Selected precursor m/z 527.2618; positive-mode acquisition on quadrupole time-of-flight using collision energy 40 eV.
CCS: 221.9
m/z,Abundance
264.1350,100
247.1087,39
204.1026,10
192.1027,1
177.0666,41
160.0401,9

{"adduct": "[2M+H]+", "formula": "C13H17N3O3", "fragments": "264.1350 C13H18N3O3+; 247.1087 C13H15N2O3+; 177.0666 C9H9N2O2+", "smiles": "NC(=O)NCc1ccc(C(=O)N2CCOCC2)cc1"}
